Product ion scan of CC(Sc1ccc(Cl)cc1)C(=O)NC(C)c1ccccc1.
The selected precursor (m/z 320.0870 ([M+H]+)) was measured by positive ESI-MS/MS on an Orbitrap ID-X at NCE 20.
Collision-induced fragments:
TALL (>30%): [105.070 171.003]
MEDIUM (5-30%): [216.025]
